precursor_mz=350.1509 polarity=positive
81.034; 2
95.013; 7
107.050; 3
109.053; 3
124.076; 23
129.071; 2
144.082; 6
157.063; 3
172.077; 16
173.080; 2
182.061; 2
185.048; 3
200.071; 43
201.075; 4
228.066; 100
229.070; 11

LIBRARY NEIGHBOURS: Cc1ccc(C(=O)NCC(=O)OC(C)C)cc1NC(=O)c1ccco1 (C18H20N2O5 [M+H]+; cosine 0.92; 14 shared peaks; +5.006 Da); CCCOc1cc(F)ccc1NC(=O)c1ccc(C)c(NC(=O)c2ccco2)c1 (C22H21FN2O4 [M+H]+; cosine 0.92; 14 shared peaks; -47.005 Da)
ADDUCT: [M+H]+
FORMULA: C20H19N3O3
PRECURSOR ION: C20H20N3O3+
FRAGMENTS: 228.066 C13H10NO3+, 200.071 C12H10NO2+, 172.077 C11H10NO+, 144.082 C10H10N+, 95.013 C5H3O2+
GROUPS: amide; benzene ring; pyridine; furan
SMILES: CCc1cnccc1NC(=O)c1ccc(C)c(NC(=O)c2ccco2)c1
INSTRUMENT: Bruker timsTOF Pro 2
COLLISION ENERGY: 40 eV
CCS: 188.4
